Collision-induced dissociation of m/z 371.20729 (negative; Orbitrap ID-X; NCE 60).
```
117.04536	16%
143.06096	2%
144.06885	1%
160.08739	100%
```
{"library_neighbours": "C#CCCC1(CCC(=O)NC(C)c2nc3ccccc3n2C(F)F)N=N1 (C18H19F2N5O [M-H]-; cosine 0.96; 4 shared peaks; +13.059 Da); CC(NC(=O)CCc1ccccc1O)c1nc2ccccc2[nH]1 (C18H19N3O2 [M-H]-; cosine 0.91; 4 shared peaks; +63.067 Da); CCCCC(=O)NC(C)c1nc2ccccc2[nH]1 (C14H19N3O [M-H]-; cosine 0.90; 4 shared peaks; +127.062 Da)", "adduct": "[M+HCOO]-", "formula": "C19H26N4O", "fragments": "160.08739 C9H10N3-; 117.04536 C7H5N2-", "smiles": "CC(NC(=O)NC1CCC2CCCC2C1)c1nc2ccccc2[nH]1"}
